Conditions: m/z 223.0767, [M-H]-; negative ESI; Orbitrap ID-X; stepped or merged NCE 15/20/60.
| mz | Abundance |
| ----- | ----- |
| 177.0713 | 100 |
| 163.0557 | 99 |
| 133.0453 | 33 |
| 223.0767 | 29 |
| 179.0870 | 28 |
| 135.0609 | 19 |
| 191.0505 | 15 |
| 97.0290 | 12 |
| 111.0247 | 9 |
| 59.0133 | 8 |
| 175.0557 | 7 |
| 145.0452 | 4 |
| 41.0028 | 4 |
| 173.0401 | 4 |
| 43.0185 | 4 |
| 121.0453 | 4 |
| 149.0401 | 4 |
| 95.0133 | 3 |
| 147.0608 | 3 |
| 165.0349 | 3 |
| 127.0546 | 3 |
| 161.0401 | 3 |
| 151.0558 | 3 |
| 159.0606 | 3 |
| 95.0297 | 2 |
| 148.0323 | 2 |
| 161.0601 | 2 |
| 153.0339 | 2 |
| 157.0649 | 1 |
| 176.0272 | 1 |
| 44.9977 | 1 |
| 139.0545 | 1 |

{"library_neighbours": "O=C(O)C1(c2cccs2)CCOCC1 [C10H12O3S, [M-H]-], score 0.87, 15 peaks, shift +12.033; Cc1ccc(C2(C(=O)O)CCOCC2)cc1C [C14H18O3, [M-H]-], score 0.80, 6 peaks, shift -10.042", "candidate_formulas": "C6H14FN4O2P (+0.6 ppm), C8H12N6S (-2.0 ppm), C5H10F2N6O2 (+2.9 ppm), C12H13FO3 (-4.0 ppm), C10H13ClN4 (+4.9 ppm); 10 CHNOPSFCl formulas within 5 ppm", "formula": "C12H13FO3", "precursor_ion": "C12H12FO3-", "smiles": "O=C(O)C1(c2ccc(F)cc2)CCOCC1"}
